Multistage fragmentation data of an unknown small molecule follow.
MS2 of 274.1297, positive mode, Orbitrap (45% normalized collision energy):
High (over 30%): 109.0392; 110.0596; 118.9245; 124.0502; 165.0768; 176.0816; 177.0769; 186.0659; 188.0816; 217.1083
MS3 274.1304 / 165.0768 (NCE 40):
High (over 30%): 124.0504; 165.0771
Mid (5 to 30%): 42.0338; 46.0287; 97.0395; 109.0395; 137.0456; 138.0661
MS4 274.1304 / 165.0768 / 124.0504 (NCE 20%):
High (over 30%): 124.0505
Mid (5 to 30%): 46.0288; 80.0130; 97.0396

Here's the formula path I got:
C13H16N5O2+, minus C6H7NO gives C7H9N4O+, minus C2H3N gives C5H6N3O+
What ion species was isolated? [M+H]+. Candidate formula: C13H15N5O2. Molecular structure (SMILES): N1CC2(CCN(c3ncnc4onc(C)c34)C2)CC1=O.
